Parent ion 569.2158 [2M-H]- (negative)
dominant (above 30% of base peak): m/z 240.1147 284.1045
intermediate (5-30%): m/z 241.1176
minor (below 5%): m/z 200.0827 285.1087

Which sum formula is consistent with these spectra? C15H15N3O3. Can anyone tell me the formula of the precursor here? C30H29N6O6-. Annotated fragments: 284.1045 C15H14N3O3-, 240.1147 C14H14N3O-. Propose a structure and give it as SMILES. c1nn(C2CC2)cc1C(=O)Nc1cccc(CC(=O)O)c1. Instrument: Bruker timsTOF Pro 2. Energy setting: 20 eV. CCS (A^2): 229.6.
